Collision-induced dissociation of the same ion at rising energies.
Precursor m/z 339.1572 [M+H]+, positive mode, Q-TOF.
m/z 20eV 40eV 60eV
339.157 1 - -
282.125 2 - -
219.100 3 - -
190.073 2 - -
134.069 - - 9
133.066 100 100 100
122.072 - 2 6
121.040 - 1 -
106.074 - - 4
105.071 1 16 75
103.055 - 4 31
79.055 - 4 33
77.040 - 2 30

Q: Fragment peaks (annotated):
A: 133.066 C9H9O+, 105.071 C8H9+, 103.055 C8H7+, 79.055 C6H7+, 77.040 C6H5+
Q: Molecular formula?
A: C17H18N6O2
Q: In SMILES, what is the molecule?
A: n1nc(C(=O)NCc2cccc3c2OCC3)c(C)n1-c1ccn(C)n1
